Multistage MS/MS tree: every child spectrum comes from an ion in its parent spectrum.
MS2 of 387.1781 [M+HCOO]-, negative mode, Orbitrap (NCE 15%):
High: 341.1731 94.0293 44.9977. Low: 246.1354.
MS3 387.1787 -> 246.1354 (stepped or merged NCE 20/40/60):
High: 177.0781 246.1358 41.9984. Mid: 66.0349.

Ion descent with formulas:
C18H23N6O4- -(C6H7NO3)-> C12H16N5O-
Formula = C17H22N6O2
Smiles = Cc1nc2n(n1)CC(NC(=O)N1CCC(Oc3ccncc3)C1)CC2
